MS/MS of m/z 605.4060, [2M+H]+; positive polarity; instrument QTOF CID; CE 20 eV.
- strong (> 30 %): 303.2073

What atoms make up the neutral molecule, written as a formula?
C18H26N2O2
What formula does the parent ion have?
C36H53N4O4+
Top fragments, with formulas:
303.2073 C18H27N2O2+
